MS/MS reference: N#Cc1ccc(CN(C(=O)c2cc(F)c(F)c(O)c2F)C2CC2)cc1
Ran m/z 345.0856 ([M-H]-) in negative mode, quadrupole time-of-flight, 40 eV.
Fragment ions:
       m/z    int [%]        Ion
--------------------------------
   145.999        100    C6HF3O-
   161.028         46
   194.041         17
   139.000         15    C7HF2O-
   209.030         14 C10H5F2NO2-
   208.022         14 C10H4F2NO2-
   222.037         13 C11H6F2NO2-
   159.006         12   C7H2F3O-
   296.041         12 C16H6F2N2O2-
   199.997         12  C8HF3NO2-
   283.034         11 C15H5F2N2O2-
   189.023         11
Ion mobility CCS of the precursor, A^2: 179.1
